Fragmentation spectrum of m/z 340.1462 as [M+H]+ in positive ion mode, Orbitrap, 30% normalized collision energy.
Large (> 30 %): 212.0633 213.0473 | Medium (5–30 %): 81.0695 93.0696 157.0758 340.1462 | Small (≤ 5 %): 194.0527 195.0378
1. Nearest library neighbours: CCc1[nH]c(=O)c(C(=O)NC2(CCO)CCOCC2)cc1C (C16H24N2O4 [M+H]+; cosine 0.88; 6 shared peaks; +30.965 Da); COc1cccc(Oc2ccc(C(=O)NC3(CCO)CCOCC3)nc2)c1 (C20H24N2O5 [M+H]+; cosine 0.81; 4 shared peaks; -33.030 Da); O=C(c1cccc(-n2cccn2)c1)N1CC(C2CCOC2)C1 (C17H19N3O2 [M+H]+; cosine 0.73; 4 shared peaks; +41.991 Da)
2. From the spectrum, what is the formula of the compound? C16H19F2N3O3
3. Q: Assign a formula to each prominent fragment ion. 212.0633 C9H8F2N3O+; 194.0527 C9H6F2N3+; 93.0696 C7H9+; 81.0695 C6H9+
4. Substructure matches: amide; alcohol; benzene ring; imidazole
5. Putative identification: 2-(difluoromethyl)-N-[4-(2-hydroxyethyl)oxan-4-yl]-1H-1,3-benzodiazole-4-carboxamide
6. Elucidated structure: O=C(NC1(CCO)CCOCC1)c1cccc2[nH]c(C(F)F)nc12
